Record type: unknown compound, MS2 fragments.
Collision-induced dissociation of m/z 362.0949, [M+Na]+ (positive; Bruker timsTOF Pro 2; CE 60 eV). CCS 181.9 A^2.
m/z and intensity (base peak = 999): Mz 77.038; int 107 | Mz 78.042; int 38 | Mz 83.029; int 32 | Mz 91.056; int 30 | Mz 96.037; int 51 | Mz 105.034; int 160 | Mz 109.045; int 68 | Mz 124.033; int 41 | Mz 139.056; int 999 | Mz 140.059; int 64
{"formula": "C15H18FN3O3S", "groups": "sulfone, methoxy, benzene ring, aryl fluoride", "smiles": "COc1ccc(CS(=O)(=O)c2nnc3n2CCCCC3)cc1F", "name": "3-[(3-fluoro-4-methoxyphenyl)methanesulfonyl]-5H,6H,7H,8H,9H-[1,2,4]triazolo[4,3-a]azepine"}
